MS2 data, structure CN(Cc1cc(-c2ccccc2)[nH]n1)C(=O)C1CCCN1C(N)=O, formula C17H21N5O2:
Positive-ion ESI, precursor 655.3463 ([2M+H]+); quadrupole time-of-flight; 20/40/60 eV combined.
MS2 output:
idx,Mass,Relative,annotation
1,113.0717,2.7,C5H9N2O+
2,157.0773,22.3,C10H9N2+
3,188.1189,47.5,C11H14N3+
4,198.1030,2.6,C12H12N3+
5,285.1708,25.5,C16H21N4O+
6,311.1517,6.8,C17H19N4O2+
7,328.1776,100.0,C17H22N5O2+
